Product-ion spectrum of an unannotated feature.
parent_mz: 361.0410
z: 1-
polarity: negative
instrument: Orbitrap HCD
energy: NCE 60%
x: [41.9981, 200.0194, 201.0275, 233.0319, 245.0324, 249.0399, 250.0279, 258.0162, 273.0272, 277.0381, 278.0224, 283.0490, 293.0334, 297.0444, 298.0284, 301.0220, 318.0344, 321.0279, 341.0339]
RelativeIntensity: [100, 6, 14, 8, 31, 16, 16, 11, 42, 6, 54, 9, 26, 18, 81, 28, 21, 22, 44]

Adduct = [M-H]-
Formula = C15H8F6N2O2
Class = Benzimidazoles / Phenylbenzimidazoles
Smiles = O=c1[nH]c2cc(C(F)(F)F)ccc2n1-c1cc(C(F)(F)F)ccc1O
